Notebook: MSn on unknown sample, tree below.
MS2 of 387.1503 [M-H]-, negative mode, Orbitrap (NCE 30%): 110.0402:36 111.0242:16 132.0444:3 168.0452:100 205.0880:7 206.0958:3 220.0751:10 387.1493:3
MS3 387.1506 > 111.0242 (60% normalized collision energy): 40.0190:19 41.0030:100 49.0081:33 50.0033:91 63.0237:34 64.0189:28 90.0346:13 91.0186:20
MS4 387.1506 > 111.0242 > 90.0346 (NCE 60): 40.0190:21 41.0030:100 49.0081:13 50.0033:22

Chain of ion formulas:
C24H20FN2O2- -(C15H17FN2O2)-> C9H3-
1. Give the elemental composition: C24H21FN2O2
2. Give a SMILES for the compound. O=C(COc1ccc(F)cc1)NCC(c1ccccc1)c1c[nH]c2ccccc12
